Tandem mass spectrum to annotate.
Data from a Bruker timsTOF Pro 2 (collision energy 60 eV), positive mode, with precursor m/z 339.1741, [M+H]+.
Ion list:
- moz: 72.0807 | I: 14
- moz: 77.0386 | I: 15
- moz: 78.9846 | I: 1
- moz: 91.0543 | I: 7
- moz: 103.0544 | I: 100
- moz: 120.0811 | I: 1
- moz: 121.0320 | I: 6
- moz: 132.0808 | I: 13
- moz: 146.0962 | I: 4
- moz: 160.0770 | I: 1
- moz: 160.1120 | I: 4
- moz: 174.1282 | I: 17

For [M+H]+ the neutral molecule weighs 339.1741 - 1.0073 = 338.1668.
Mass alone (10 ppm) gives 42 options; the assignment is C17H26N2O3S, error +1.2 ppm, RDBE 6.
Fragment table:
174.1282 C12H16N+, loss of C5H11NO3S
146.0962 C10H12N+, loss of C7H15NO3S
132.0808 C9H10N+, loss of C8H17NO3S
121.0320 C4H9O2S+, loss of C13H18N2O
103.0544 C8H7+, loss of C9H20N2O3S
77.0386 C6H5+, loss of C11H22N2O3S; phenyl
72.0807 C4H10N+, loss of C13H17NO3S
Substructure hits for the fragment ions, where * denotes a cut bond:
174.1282 *C(C)(c1ccccc1)N1CCCC1
121.0320 *CCCS(C)(=O)=O
103.0544 *C(*)(C)c1ccccc1
77.0386 *c1ccccc1
These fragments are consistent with N-(3-methanesulfonylpropyl)-2-phenyl-2-(pyrrolidin-1-yl)propanamide, C17H26N2O3S (c1cccc(C(C)(C(=O)NCCCS(C)(=O)=O)N2CCCC2)c1).
